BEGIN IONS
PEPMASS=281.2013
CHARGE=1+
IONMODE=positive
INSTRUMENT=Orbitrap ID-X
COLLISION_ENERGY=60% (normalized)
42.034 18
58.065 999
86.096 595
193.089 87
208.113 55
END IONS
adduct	[M+H]+
formula	C19H24N2
fragments	193.089 C14H11N+, 86.096 C5H12N+, 58.065 C3H8N+
diagnostic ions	58.065 = dimethyliminium
groups	tertiary amine; aniline nitrogen; benzene ring
smiles	c1cccc2c1CCc1ccccc1N2CCCN(C)C
name	imipramine
